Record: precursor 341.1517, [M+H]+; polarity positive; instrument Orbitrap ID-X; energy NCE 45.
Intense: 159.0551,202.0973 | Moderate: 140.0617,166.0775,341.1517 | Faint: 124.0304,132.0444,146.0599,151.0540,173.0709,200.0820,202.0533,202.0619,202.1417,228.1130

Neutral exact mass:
340.1448
PRECURSOR_FORMULA:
C17H18FN6O+
Identify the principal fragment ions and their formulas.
202.0973 C11H12N3O+, 166.0775 C8H9FN3+, 159.0551 C9H7N2O+, 140.0617 C6H7FN3+
The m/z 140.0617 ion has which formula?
C6H7FN3+
The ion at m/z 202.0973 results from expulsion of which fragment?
C6H6FN3
Which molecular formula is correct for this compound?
C17H17FN6O
Degrees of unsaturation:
12
Which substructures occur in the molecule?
aniline nitrogen; benzene ring; piperazine; pyrimidine; aryl fluoride
Write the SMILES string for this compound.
Cn1c(N2CCN(c3ncc(F)cn3)CC2)nc2ccccc2c1=O
